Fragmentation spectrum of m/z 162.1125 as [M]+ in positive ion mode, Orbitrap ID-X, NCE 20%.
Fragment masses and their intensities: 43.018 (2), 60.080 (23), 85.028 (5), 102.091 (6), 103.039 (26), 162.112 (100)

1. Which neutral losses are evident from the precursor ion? C3H9N (trimethylamine) to 103.039, C2H4O2 (acetic acid) to 102.091
2. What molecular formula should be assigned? C7H16NO3+
3. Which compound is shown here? L-carnitine
4. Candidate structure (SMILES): C[N+](C)(C)CC(O)CC(=O)O
5. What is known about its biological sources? Homo sapiens, Caenorhabditis elegans
